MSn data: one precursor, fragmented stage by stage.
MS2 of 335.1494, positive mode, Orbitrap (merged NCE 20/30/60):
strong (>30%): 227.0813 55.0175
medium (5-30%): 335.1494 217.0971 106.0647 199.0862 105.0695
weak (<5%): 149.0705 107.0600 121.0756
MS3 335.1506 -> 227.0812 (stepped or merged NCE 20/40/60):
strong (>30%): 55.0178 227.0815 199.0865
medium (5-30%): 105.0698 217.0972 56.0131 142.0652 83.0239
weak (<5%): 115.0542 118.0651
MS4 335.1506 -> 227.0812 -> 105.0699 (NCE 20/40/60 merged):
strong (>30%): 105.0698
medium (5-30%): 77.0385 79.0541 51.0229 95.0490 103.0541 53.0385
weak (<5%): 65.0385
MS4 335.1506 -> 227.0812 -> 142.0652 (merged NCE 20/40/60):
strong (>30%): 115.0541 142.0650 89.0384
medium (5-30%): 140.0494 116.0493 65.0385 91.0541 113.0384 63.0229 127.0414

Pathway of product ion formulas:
C19H19N4O2+ -(C6H8N2)-> C13H11N2O2+
Question: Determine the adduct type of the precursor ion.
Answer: [M+H]+
Question: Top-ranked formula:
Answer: C19H18N4O2
Question: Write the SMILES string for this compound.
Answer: O=C(Cn1cnc(-c2ccc(C)cc2)cc1=O)NCc1ccncc1
